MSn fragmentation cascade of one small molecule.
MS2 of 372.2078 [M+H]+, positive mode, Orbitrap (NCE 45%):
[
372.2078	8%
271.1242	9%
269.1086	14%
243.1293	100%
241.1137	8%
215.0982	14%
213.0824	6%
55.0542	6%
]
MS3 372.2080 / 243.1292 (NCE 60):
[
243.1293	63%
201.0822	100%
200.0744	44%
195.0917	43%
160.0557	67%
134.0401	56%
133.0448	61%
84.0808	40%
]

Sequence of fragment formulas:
C21H27FN3O2+, minus C6H11NO2 gives C15H16FN2+
Q: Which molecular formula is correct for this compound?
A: C21H26FN3O2
Q: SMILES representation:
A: COCc1cc(N2CCCC(C(=O)NCC3CC3)C2)c2cc(F)ccc2n1
